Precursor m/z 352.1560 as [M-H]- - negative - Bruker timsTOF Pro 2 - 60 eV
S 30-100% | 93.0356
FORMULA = C21H23NO4
SMILES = CC(Oc1ccccc1)C(=O)N1CCC(C(=O)O)(c2ccccc2)CC1
